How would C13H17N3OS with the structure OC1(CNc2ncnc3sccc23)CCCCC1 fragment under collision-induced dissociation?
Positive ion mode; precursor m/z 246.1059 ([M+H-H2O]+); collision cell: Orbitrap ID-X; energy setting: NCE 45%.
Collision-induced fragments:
95.085	100
152.028	84
67.054	43
164.028	19
246.107	12
93.070	11
61.010	9
55.054	7
79.021	7
135.001	7
157.011	7
82.065	4
